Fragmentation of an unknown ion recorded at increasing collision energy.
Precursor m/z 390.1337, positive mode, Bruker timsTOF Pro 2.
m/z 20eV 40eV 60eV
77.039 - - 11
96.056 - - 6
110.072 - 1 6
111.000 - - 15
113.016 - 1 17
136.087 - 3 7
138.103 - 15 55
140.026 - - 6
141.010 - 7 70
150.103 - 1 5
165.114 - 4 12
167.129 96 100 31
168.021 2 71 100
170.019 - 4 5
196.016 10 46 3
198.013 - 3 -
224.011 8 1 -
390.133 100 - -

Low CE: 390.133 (C18H21ClN5O3+) most intense. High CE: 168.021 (C8H7ClNO+) most intense.
{"adduct": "[M+H]+", "fragments": "196.016 C9H7ClNO2+, 168.021 C8H7ClNO+, 167.129 C8H15N4+, 165.114 C8H13N4+, 141.010 C7H6ClO+, 138.103 C7H12N3+, 113.016 C6H6Cl+, 111.000 C6H4Cl+", "formula": "C18H20ClN5O3", "smiles": "Cc1nc(C2CCCN(C(=O)CN3C(=O)COc4ccc(Cl)cc43)C2)n[nH]1"}
